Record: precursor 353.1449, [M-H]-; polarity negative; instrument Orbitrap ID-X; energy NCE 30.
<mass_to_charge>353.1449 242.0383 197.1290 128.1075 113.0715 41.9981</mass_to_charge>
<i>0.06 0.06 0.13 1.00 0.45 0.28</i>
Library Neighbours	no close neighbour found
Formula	C18H24ClFN2O2
Smiles	c1cc(F)c(Cl)cc1C1CC(NC(=O)N(C)CC2(O)CCCC2)C1
